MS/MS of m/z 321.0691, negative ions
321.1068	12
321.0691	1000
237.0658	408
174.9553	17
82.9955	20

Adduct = [M-H]-
Formula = C18H14N2O2S
Smiles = O=C(Nc1ccccc1)c1ccc(NC(=O)c2cccs2)cc1
Instrument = Orbitrap ID-X
Collision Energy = NCE 20%
